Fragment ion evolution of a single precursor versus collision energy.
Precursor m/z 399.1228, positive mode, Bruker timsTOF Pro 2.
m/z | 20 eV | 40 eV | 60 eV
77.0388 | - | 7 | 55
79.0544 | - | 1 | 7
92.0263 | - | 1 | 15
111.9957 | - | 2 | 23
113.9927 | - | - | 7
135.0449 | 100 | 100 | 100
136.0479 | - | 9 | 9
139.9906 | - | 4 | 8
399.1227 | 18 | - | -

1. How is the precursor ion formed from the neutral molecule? [M+H]+
2. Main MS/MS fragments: 111.9957 C5H3ClN+; 77.0388 C6H5+
3. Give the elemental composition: C20H19ClN4O3
4. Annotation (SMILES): O(C)c1ccccc1-c1nc(C2CCN(C(=O)c3cncc(Cl)c3)CC2)no1
5. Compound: 3-chloro-5-{4-[5-(2-methoxyphenyl)-1,2,4-oxadiazol-3-yl]piperidine-1-carbonyl}pyridine
